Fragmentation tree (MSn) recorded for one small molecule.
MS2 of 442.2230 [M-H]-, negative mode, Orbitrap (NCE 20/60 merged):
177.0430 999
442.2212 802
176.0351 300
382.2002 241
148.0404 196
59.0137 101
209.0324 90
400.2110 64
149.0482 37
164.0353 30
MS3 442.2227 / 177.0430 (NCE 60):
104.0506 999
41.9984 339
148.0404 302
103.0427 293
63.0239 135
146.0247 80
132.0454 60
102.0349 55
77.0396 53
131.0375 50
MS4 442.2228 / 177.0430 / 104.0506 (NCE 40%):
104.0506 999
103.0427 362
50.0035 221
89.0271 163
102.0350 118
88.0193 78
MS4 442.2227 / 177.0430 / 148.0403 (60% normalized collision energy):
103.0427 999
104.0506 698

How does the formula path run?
C25H32NO6-, minus C16H25O3 gives C9H7NO3-, minus C2HO3 gives C7H6N-
C25H32NO6-, minus C16H25O3 gives C9H7NO3-, minus CHO gives C8H6NO2-
FORMULA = C25H33NO6
CLASS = Isoindoles and derivatives / Isoindoles
NAME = Stachyin A
SMILES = CC(=O)OC1CC2(C)C(CCC(C)C23Cc2c(O)cc4c(c2O3)CNC4=O)C(C)(C)C1O
